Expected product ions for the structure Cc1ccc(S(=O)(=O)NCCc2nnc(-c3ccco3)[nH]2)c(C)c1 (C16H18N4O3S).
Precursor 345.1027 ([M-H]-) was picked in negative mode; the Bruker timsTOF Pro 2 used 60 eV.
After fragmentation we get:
(78.9729, 20%);(79.0182, 15%);(79.9811, 5%);(94.0296, 9%);(105.0334, 4%);(119.0484, 7%);(120.0561, 100%);(121.0659, 4%);(147.0433, 12%);(148.0517, 26%);(177.0781, 4%);(184.0438, 31%)
